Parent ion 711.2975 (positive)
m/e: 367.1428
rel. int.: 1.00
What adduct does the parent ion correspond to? [2M+Na]+
Neutral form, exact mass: 344.1536
Chemical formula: C19H21FN2O3
Formula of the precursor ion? C38H42F2N4NaO6+
Fragmentation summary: 367.1428 C19H21FN2NaO3+
Double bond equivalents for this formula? 10
MS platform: Bruker timsTOF Pro 2
CE: 20 eV
Collision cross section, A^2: 275.7
